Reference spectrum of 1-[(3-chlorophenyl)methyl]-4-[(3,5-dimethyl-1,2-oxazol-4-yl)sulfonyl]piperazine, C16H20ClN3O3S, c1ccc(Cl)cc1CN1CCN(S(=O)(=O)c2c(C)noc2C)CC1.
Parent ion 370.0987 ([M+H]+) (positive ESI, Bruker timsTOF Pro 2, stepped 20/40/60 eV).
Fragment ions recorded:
```
picco 83.061 int. 3 "C4H7N2+"
picco 89.039 int. 8 "C7H5+"
picco 90.046 int. 3 "C7H6+"
picco 99.000 int. 4
picco 125.016 int. 100 "C7H6Cl+"
picco 168.058 int. 11 "C9H11ClN+"
picco 370.099 int. 47 "C16H21ClN3O3S+"
```
CCS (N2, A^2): 182.7
